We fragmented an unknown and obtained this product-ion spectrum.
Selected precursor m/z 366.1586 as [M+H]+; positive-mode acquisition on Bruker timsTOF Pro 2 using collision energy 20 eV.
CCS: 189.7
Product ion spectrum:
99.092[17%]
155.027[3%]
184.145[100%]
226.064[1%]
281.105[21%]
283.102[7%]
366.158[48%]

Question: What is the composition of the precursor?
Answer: C18H25ClN3O3+
Question: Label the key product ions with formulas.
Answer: 281.105 C14H18ClN2O2+; 184.145 C9H18N3O+; 99.092 C5H11N2+
Question: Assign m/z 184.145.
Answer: C9H18N3O+
Question: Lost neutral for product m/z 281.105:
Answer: C4H7NO
Question: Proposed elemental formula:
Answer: C18H24ClN3O3
Question: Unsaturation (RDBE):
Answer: 8
Question: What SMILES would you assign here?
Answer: COc1ccc(Cl)cc1CC(=O)N1CCN(CC(=O)NC2CC2)CC1
